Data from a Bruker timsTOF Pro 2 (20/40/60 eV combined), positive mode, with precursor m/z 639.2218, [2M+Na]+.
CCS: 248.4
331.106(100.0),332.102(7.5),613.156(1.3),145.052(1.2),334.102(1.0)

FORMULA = C18H16N2O3
FRAGMENTS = 331.106 C18H16N2NaO3+
